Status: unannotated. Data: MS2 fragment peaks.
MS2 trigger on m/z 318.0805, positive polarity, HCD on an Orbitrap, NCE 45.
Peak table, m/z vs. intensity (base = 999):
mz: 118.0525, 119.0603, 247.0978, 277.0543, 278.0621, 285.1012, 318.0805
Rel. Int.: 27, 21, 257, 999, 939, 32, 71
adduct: [M+H]+
neutral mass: 317.0735
fragments: 278.0621 C15H10N4S+; 277.0543 C15H9N4S+; 247.0978 C15H11N4+
formula: C17H11N5S
groups: nitrile, thioether, benzene ring, pyrimidine
smiles: N#CCSc1nc2ccccc2c2nc(-c3ccccc3)nn12
